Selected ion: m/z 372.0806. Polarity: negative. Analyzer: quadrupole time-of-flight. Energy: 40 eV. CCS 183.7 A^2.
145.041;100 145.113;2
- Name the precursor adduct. [M-H]-
- What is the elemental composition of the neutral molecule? C18H13F2N3O4
- Structure, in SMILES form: O=c1cnn(CCC(=O)Nc2ccc3c(c2)OC(F)(F)O3)c2ccccc12
